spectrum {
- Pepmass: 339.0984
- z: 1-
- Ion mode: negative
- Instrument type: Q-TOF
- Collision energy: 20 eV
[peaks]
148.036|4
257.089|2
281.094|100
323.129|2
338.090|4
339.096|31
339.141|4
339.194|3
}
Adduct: [M-H]-
Formula: C18H16N2O5
Smiles: O=C(O)COc1cccc(NC(=O)CN2Cc3ccccc3C2=O)c1
